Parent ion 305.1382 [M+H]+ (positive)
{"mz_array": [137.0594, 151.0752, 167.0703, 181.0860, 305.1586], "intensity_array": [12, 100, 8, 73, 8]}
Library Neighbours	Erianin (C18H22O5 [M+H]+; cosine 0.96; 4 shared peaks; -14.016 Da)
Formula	C17H20O5
Rdbe	8
Class	Stilbenes
Name	Dendrophenol
Smiles	COc1cc(CCc2cc(OC)c(O)c(OC)c2)ccc1O
Reported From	Dendrobium nobile, Dendrobium loddigesii, Dendrobium moniliforme, Dendrobium fimbriatum and others
Instrument	Orbitrap ID-X
Collision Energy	NCE 20
